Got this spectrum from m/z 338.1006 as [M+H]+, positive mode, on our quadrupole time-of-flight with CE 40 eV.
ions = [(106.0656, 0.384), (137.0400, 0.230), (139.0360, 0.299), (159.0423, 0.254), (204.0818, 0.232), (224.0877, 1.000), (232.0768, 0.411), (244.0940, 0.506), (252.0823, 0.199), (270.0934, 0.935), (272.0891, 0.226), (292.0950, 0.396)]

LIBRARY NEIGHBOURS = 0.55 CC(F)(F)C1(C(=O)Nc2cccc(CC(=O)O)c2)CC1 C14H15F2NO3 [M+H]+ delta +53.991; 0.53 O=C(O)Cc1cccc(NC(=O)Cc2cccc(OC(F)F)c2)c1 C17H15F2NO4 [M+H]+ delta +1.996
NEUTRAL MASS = 337.0926
CANDIDATE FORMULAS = C20H16FNOS (-1.0 ppm), C17H14F3NO3 (+2.2 ppm), C15H11N7O3 (+2.9 ppm), C13H21Cl2N3O3 (-7.9 ppm); 82 CHNOPSFCl formulas within 10 ppm
FORMULA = C17H14F3NO3
FRAGMENTS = 292.0950 C16H13F3NO+, 252.0823 C16H11FNO+, 159.0423 C8H6F3+, 106.0656 C7H8N+
SMILES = O=C(O)Cc1cccc(NC(=O)Cc2ccccc2C(F)(F)F)c1
